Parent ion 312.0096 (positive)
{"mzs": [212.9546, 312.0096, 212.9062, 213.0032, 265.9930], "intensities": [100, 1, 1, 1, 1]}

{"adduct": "[M+H]+", "formula": "C10H10BrN5O2", "fragments": "212.9546 C8H6BrO2+", "smiles": "COc1ccc(Br)cc1C(=O)Nc1nnn(C)n1", "name": "5-bromo-2-methoxy-N-(2-methyltetrazol-5-yl)benzamide", "instrument": "Orbitrap ID-X", "collision_energy": "NCE 30"}
